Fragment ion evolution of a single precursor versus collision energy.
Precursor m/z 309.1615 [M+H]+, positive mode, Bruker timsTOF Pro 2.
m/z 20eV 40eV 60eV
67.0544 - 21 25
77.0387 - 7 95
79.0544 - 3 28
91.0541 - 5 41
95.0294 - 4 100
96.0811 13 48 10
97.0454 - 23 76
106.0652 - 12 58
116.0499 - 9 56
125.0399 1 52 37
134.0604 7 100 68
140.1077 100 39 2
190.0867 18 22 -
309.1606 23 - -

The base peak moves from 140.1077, C8H14NO+, at the lowest energy to 95.0294, C6H4F+, at the highest.
- For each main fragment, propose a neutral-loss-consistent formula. 190.0867 C11H12NO2+, 140.1077 C8H14NO+, 134.0604 C8H8NO+, 125.0399 C7H6FO+, 116.0499 C8H6N+, 106.0652 C7H8N+, 97.0454 C6H6F+, 96.0811 C6H10N+
- Give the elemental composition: C16H21FN2O3
- Give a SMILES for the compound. c1cccc(F)c1OCC(=O)N1CC(NC2CCOCC2)C1
